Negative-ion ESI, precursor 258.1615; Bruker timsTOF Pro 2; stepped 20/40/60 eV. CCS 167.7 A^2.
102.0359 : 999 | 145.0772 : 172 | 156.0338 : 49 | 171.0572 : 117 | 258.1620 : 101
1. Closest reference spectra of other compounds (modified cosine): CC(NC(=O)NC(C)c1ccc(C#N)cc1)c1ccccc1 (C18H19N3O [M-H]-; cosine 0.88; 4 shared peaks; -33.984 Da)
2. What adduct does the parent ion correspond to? [M-H]-
3. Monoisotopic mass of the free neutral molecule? 259.1685
4. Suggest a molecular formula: C15H21N3O
5. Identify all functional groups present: nitrile, urea, benzene ring
6. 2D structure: CCC(C)(C)NC(=O)NC(C)c1cccc(C#N)c1
